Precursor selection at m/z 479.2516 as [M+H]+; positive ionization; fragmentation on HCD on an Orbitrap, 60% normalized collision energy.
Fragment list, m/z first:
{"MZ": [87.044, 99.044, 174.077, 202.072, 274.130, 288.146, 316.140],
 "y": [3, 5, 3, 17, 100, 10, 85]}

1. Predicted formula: C24H30N8O3
2. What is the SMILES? c1cccc(N2CCN(C(=O)CCc3nnc4ccc(N5CCC6(CC5)OCCO6)nn34)CC2)n1
